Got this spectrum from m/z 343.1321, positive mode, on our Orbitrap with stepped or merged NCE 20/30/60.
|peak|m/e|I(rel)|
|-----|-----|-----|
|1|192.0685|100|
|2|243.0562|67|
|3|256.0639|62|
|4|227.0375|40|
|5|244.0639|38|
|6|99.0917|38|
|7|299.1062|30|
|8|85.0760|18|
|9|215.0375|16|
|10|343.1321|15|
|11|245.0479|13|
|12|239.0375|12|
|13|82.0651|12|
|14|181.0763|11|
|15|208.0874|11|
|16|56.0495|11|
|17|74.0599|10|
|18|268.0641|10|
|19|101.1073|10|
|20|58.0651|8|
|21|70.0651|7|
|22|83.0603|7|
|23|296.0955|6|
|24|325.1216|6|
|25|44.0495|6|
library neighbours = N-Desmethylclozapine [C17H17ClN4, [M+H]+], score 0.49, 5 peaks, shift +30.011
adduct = [M+H]+
formula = C18H19ClN4O
class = Organoheterocyclic compounds > Benzodiazepines > Dibenzodiazepines
groups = aniline nitrogen, benzene ring, piperazine, aryl chloride
smiles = C[N+]1([O-])CCN(C2=Nc3cc(Cl)ccc3Nc3ccccc32)CC1
name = Clozapine N-oxide
